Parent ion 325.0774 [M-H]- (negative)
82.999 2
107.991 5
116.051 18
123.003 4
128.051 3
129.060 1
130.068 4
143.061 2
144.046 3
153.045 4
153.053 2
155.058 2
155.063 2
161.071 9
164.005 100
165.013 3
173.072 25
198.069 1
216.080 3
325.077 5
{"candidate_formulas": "C13H21ClFO4P (-1.0 ppm), C16H14N4O2S (+2.9 ppm), C9H15FN4O8 (-8.3 ppm), C13H10N8O3 (-8.9 ppm), C10H19ClN4O4S (+9.6 ppm); 82 CHNOPSFCl formulas within 10 ppm", "formula": "C16H14N4O2S", "fragments": "173.072 C10H9N2O-, 164.005 C7H4N2OS-, 116.051 C8H6N-", "smiles": "n1oc(CN2c3ccccc3CC2C(N)=O)nc1-c1cccs1", "instrument": "Bruker timsTOF Pro 2", "collision_energy": "stepped 20/40/60 eV", "ccs": "176.0"}
